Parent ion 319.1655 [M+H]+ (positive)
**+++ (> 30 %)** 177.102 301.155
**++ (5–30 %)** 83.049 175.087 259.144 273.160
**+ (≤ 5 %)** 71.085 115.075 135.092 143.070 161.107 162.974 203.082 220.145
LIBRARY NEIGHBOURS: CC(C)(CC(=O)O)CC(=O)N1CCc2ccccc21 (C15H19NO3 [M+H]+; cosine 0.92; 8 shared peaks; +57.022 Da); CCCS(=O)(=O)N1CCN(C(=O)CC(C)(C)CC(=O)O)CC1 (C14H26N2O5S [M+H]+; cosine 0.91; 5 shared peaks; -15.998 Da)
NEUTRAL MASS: 318.1580
CANDIDATE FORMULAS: C17H28ClFS (-0.6 ppm), C17H22N2O4 (+0.8 ppm), C14H23FN2O5 (-2.8 ppm); 18 CHNOPSFCl formulas within 5 ppm
FORMULA: C17H22N2O4
PRECURSOR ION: C17H23N2O4+
FRAGMENTS: 301.155 C17H21N2O3+, 273.160 C16H21N2O2+, 259.144 C15H19N2O2+, 177.102 C10H13N2O+, 83.049 C5H7O+
GROUPS: carboxylic acid; amide; benzene ring
SMILES: CC(=O)N1CCc2cc(NC(=O)CC(C)(C)CC(=O)O)ccc21
INSTRUMENT: Orbitrap ID-X
COLLISION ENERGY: NCE 30
